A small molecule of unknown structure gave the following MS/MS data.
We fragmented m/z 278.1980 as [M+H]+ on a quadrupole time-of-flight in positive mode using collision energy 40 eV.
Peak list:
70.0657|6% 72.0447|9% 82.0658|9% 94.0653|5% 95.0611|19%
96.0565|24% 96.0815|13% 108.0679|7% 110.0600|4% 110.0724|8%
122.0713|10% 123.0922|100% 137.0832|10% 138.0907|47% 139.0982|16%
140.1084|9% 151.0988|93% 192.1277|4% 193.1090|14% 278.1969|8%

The [M+H]+ assignment implies a neutral mass of 278.1980 - 1.0073 = 277.1907 Da.
How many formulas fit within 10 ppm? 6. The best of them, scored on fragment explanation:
C14H23N5O +1.7 ppm, 100%
C11H24FN5O2 -2.5 ppm, 16%
C12H28N3O2P -4.3 ppm, 47%
C13H28ClN3O -4.9 ppm, 34%
C13H27NO5 +6.5 ppm, 30%
We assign C14H23N5O, which fits the MS/MS peaks best (+1.7 ppm; RDBE = 6).
Explained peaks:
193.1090 C9H13N4O+, loss of C5H11N
151.0988 C7H11N4+, loss of C7H13NO
139.0982 C6H11N4+, loss of C8H13NO
138.0907 C8H12NO+, loss of C6H12N4
137.0832 C6H9N4+, loss of C8H15NO
123.0922 C7H11N2+, loss of C7H13N3O
96.0815 C6H10N+, loss of C8H14N4O
96.0565 C4H6N3+, loss of C10H18N2O
95.0611 C5H7N2+, loss of C9H17N3O
For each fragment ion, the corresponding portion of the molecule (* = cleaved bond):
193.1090 *C(=O)CCN1CCn2c(C)nnc2C1
151.0988 *CN1CCn2c(C)nnc2C1
139.0982 *N1CCn2c(C)nnc2C1
138.0907 *CCC(=O)NC1CCCC1
With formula C14H23N5O, the structure that explains the spectrum is Cc1nnc2n1CCN(CCC(=O)NC1CCCC1)C2.
